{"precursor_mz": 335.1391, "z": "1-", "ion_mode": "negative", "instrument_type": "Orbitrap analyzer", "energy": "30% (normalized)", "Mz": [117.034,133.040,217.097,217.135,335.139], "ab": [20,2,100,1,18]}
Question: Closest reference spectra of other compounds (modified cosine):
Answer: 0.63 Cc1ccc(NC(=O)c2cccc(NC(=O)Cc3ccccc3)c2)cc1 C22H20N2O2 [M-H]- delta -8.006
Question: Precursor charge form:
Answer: [M-H]-
Question: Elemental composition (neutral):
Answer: C20H20N2O3
Question: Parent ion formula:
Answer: C20H19N2O3-
Question: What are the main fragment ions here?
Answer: 217.097 C12H13N2O2-; 117.034 C8H5O-
Question: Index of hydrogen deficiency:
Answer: 12
Question: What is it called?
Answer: N-{4-[(3-methylbutanoyl)amino]phenyl}-1-benzofuran-2-carboxamide
Question: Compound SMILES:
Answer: CC(C)CC(=O)Nc1ccc(NC(=O)c2cc3ccccc3o2)cc1
